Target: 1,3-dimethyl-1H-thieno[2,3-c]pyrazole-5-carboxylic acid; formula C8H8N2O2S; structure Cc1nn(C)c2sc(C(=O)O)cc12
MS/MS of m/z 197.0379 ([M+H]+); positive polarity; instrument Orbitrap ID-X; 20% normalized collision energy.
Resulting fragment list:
112.0216;0.03
136.0216;0.05 (C7H6NS+)
151.0325;0.02 (C7H7N2S+)
153.0481;0.03 (C7H9N2S+)
156.0114;0.06
168.0115;0.06
179.0275;0.02 (C8H7N2OS+)
180.0115;0.10 (C8H6NO2S+)
197.0379;1.00 (C8H9N2O2S+)
